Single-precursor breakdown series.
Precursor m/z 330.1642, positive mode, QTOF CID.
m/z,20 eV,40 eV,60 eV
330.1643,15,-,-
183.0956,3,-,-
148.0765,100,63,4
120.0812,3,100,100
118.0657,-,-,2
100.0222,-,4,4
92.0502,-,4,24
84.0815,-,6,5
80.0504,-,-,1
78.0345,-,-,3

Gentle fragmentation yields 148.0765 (C9H10NO+) as the main ion, while stronger fragmentation makes 120.0812 (C8H10N+) the main ion.
1. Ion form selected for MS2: [M+H]+
2. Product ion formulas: 148.0765 C9H10NO+; 120.0812 C8H10N+; 92.0502 C6H6N+
3. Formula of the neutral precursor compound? C18H23N3OS
4. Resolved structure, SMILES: n1c(C)csc1C1CCCCN1C(=O)CCCc1ccccn1
